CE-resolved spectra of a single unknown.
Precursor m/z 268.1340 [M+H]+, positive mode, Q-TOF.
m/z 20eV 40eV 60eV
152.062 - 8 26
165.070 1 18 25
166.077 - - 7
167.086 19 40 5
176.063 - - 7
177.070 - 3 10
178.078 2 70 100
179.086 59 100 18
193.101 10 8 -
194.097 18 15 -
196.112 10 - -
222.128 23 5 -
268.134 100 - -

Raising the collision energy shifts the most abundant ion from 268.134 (C17H18NO2+) to 178.078 (C14H10+).
Elemental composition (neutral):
C17H17NO2
Best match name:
1-{9-azatricyclo[9.4.0.0,2,7]pentadeca-1(15),2,4,6,11,13-hexaen-9-yl}-2-hydroxypropan-1-one
2D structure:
CC(O)C(=O)N1Cc2ccccc2-c2ccccc2C1
